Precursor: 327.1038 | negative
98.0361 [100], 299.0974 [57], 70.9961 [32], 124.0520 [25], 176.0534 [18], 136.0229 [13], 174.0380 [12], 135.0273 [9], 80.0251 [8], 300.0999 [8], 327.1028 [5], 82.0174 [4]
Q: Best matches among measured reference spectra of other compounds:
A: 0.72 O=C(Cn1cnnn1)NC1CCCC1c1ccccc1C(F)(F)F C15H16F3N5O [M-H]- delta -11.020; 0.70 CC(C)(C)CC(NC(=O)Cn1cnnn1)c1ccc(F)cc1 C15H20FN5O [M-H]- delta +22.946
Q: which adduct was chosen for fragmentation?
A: [M-H]-
Q: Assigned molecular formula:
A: C15H16N6OS
Q: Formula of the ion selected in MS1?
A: C15H15N6OS-
Q: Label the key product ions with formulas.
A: 176.0534 C10H10NS-, 174.0380 C10H8NS-
Q: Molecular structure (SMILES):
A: n1ncn(CC(=O)NC(C)c2sc(-c3ccccc3)nc2C)n1
Q: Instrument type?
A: Bruker timsTOF Pro 2
Q: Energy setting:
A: 20/40/60 eV combined
Q: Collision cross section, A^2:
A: 182.8
